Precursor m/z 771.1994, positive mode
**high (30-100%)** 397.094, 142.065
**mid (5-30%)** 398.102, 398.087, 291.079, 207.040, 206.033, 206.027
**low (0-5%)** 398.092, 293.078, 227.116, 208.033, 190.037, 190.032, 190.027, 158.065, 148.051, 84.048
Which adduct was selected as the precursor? [2M+Na]+. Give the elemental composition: C17H18N4O4S. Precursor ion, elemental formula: C34H36N8NaO8S2+. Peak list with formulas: 397.094 C17H18N4NaO4S+; 142.065 C10H8N+. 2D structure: Cc1noc(C2COCCN2S(=O)(=O)c2ccc(C)c3ncccc23)n1. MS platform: Bruker timsTOF Pro 2. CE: 60 eV. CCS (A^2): 275.3.
